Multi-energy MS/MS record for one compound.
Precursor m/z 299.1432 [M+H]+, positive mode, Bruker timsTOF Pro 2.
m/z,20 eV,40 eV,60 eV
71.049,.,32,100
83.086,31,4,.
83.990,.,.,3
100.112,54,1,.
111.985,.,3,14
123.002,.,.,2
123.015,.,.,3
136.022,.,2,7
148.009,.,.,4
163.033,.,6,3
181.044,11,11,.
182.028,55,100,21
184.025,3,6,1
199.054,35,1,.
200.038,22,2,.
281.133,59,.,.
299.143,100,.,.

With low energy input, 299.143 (C14H23N2O3S+) is the prominent product ion; with high energy input, 71.049 (C4H7O+) is.
What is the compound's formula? C14H22N2O3S. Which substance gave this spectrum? N-(1-hydroxy-4-methylpentan-2-yl)-2-(oxolan-2-yl)-1,3-thiazole-4-carboxamide. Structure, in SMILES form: CC(C)CC(CO)NC(=O)c1csc(C2CCCO2)n1.
